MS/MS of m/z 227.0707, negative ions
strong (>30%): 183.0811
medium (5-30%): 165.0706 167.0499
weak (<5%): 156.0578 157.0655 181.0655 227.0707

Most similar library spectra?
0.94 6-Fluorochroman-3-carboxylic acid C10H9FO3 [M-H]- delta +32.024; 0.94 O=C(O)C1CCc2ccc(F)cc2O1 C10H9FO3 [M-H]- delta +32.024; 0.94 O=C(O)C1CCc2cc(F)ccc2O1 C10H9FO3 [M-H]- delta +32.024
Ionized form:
[M-H]-
Proposed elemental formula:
C14H12O3
Fragment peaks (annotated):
183.0811 C13H11O-, 167.0499 C12H7O-, 165.0706 C13H9-
Give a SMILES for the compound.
O=C(O)C1COc2ccc3ccccc3c2C1
MS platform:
Orbitrap ID-X, MSn scans merged into one pseudo-MS2
Which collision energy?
stepped or merged NCE 15/20/40/60
